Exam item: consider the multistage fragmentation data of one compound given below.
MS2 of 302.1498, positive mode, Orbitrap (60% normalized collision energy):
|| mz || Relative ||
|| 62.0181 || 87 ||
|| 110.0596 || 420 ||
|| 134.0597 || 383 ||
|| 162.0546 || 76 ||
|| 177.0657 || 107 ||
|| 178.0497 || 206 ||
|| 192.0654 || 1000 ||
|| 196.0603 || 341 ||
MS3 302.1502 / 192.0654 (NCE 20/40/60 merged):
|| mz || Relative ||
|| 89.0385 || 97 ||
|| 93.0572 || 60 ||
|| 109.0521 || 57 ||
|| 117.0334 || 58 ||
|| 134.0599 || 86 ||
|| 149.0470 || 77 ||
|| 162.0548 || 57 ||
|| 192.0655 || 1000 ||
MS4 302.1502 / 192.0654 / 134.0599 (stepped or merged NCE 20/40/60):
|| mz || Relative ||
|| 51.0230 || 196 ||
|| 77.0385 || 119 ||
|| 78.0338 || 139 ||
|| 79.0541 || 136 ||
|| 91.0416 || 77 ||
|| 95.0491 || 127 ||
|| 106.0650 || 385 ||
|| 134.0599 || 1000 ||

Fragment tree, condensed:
C16H20N3O3+, minus C6H10N2 gives C10H10NO3+, minus C2H2O2 gives C8H8NO+
Ion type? [M+H]+. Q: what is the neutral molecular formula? C16H19N3O3. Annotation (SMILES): COc1cc(=O)n2c(c1C(=O)NCCn1cccc1)CCC2.
